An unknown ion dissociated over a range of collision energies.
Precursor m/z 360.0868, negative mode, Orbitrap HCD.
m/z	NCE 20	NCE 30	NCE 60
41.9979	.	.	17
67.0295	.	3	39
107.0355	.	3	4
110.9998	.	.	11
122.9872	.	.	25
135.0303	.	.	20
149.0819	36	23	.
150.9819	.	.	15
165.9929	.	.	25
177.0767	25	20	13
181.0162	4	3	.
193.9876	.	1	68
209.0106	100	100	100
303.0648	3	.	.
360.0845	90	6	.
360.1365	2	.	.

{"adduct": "[M-H]-", "fragments": "135.0303 C5H3N4O-, 122.9872 C6H2ClN-, 110.9998 C6H4Cl-, 67.0295 C3H3N2-, 41.9979 CNO-", "formula": "C16H16ClN5O3", "smiles": "Clc1ccc(OC)c(C(=O)Nc2nnc(-c3ccnn3C(C)C)o2)c1"}
